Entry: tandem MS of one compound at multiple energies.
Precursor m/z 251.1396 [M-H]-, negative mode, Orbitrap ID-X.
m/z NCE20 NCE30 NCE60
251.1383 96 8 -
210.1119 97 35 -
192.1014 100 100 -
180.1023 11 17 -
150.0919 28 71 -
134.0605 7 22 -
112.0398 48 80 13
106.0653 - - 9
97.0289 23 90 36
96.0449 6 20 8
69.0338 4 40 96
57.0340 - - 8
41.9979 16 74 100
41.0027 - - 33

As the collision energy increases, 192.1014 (C11H14NO2-) gives way to 41.9979 (CNO-) as the dominant ion.
Q: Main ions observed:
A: 210.1119 C11H16NO3-, 192.1014 C11H14NO2-, 112.0398 C5H6NO2-, 97.0289 C5H5O2-, 96.0449 C5H6NO-, 41.9979 CNO-, 41.0027 C2HO-
Q: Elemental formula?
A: C13H20N2O3
Q: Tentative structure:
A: Cc1noc(C)c1CC(=O)NC1(CO)CCCC1
